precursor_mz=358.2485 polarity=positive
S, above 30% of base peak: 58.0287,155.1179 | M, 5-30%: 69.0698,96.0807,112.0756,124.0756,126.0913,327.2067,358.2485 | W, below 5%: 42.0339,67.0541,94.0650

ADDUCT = [M+H]+
CANDIDATE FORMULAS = C18H35ClF3N (+0.6 ppm), C21H31N3O2 (-1.1 ppm), C16H32ClN7 (+1.3 ppm), C14H31N9S (-3.0 ppm), C16H34F3N3S (-3.7 ppm); 11 CHNOPSFCl formulas within 5 ppm
FORMULA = C21H31N3O2
SMILES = CNC(=O)C1CCN(CC(=O)N2CCC(Cc3ccccc3)CC2)CC1
INSTRUMENT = Orbitrap ID-X, MSn scans merged into one pseudo-MS2
COLLISION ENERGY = stepped or merged NCE 20/30/40/60
